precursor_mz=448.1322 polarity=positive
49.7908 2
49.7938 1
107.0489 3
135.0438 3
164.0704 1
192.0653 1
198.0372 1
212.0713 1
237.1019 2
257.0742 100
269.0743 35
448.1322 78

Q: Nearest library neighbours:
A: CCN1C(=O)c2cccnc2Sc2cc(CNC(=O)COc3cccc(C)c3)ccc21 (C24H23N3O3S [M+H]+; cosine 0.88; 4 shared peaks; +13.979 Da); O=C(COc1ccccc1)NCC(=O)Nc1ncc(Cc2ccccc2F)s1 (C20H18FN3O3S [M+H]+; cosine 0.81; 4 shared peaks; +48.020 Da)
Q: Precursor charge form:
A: [M+H]+
Q: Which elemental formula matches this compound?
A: C24H21N3O4S
Q: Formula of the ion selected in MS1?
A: C24H22N3O4S+
Q: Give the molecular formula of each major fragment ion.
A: 269.0743 C15H13N2OS+; 257.0742 C14H13N2OS+; 107.0489 C7H7O+
Q: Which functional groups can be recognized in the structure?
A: amide; lactam; benzene ring; pyridine
Q: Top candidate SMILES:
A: c1ccc2c(c1)OCC(C(=O)NCc1ccc3c(c1)Sc1ncccc1C(=O)N3CC)O2
Q: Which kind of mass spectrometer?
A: Orbitrap ID-X
Q: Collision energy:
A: NCE 20%
